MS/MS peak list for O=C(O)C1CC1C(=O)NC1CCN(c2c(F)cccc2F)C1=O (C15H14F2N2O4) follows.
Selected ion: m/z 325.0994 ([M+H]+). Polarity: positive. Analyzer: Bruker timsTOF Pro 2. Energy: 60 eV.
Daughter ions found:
MZ=75.023 RelativeIntensity=3 label=C6H3+
MZ=95.029 RelativeIntensity=23 label=C6H4F+
MZ=102.034 RelativeIntensity=7 label=C7H4N+
MZ=113.022 RelativeIntensity=8 label=C5H5O3+
MZ=120.025 RelativeIntensity=8 label=C7H3FN+
MZ=122.040 RelativeIntensity=4 label=C7H5FN+
MZ=127.036 RelativeIntensity=3 label=C7H5F2+
MZ=140.031 RelativeIntensity=40 label=C7H4F2N+
MZ=142.047 RelativeIntensity=100 label=C7H6F2N+
MZ=148.031 RelativeIntensity=5
MZ=148.056 RelativeIntensity=6
MZ=168.062 RelativeIntensity=2 label=C9H8F2N+
CCS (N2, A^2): 174.7
